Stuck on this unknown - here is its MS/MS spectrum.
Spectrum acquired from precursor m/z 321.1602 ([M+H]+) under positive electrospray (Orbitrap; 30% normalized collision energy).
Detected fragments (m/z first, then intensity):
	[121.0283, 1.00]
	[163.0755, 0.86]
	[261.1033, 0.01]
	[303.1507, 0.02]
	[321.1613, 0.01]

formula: C20H20N2O2
smiles: Cc1ccc2cccc(NC(=O)c3ccc(OC(C)C)cc3)c2n1
